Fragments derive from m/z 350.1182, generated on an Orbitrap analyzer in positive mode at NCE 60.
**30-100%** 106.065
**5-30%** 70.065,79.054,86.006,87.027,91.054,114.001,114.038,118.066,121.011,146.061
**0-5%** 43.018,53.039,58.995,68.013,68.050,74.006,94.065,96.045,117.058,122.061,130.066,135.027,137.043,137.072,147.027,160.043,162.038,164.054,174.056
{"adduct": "[M+H]+", "fragments": "114.038 C5H8NS+, 106.065 C7H8N+, 79.054 C6H7+", "diagnostic_ions": "91.054 = benzyl/tropylium", "formula": "C16H19N3O4S", "class": "Organoheterocyclic compounds > Lactams > Beta lactams", "groups": "carboxylic acid, amide, lactam, primary amine, thioether, benzene ring", "smiles": "CC1(C)SC2C(NC(=O)C(N)c3ccccc3)C(=O)N2C1C(=O)O", "name": "Ampicillin", "reported_from": "Streptomyces niveus, Streptomyces koyangensis, Streptomyces hygroscopicus, Streptomyces albidoflavus"}
